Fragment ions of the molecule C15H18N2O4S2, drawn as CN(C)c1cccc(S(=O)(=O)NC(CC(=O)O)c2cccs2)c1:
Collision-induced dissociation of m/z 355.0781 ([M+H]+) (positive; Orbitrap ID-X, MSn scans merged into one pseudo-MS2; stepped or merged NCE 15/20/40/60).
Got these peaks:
MINOR (0-5%): 95.0491. INTERMEDIATE (5-30%): 44.9794, 65.0385, 77.0385 [C6H5+], 79.0542 [C6H7+], 85.0106 [C4H5S+], 104.0495 [C7H6N+], 105.0573 [C7H7N+], 106.0651 [C7H8N+], 107.0604, 121.0760, 155.0162 [C7H7O2S+], 185.0381 [C7H9N2O2S+]. DOMINANT (30-100%): 113.0055 [C5H5OS+], 186.0458 [C7H10N2O2S+], 201.0694 [C8H13N2O2S+].
